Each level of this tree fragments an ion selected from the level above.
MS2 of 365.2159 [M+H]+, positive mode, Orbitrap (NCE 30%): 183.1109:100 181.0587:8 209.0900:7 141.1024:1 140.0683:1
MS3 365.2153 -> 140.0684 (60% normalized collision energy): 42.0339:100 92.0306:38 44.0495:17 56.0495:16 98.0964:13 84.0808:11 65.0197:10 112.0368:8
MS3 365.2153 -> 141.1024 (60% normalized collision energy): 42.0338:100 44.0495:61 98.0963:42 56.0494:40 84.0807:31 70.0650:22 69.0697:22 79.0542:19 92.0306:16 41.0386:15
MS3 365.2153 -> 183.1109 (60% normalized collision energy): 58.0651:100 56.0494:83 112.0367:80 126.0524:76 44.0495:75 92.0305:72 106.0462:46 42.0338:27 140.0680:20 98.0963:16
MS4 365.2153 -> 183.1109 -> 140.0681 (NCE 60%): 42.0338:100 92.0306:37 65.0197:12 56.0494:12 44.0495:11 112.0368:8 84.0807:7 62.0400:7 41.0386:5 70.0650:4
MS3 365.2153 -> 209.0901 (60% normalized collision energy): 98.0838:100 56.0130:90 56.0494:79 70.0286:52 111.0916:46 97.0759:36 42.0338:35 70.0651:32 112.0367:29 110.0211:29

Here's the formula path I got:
C16H28F3N4O2+ -(C11H19N3O2)-> C5H9F3N+
C16H28F3N4O2+ -(C9H15F3N2O)-> C7H13N2O+
C16H28F3N4O2+ -(C9H14N2O2)-> C7H14F3N2+ -(C2H5N)-> C5H9F3N+
C16H28F3N4O2+ -(C8H16N2O)-> C8H12F3N2O+
Top-ranked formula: C16H27F3N4O2. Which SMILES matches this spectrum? CC(=O)N1CCC(CNC(=O)N2CCCN(CC(F)(F)F)CC2)CC1.
